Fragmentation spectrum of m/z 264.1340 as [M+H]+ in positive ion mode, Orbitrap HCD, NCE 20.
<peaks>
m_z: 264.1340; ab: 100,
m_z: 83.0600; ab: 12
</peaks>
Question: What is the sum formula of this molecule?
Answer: C13H17N3O3
Question: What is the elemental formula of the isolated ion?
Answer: C13H18N3O3+
Question: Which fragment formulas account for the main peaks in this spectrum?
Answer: 83.0600 C4H7N2+
Question: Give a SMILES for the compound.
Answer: Cn1cncc1C1C(C(=O)O)CCC(=O)N1C1CC1
